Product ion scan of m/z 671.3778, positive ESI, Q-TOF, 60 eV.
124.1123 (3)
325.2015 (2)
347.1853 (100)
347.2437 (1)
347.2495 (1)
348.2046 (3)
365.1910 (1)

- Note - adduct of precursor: [2M+Na]+
- Molecular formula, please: C19H24N4O
- Which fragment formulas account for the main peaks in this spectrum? 347.1853 C19H24N4NaO+
- Determine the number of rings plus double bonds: 10
- Structure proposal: c1cc2c(c(-c3noc(C45CCCN(CCC4)C5)n3)n1)CCCC2
- Any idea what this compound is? 1-(5-{1-azabicyclo[3.3.1]nonan-5-yl}-1,2,4-oxadiazol-3-yl)-5,6,7,8-tetrahydroisoquinoline
